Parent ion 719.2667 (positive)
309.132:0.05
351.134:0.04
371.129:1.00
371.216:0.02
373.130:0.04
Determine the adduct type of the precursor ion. [2M+Na]+. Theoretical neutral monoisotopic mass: 348.1398. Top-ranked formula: C17H18F2N4O2. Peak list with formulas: 371.129 C17H18F2N4NaO2+. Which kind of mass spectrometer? Bruker timsTOF Pro 2. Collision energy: 40 eV. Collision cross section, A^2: 263.1.
